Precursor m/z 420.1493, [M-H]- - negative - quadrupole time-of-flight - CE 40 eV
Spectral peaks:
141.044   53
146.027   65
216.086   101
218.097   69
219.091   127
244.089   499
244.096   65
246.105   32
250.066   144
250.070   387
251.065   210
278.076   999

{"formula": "C22H23N5O2S", "smiles": "CC(C)(C)NC(=O)NC(=O)CSc1nnc(-c2ccccc2)c(-c2ccccc2)n1"}
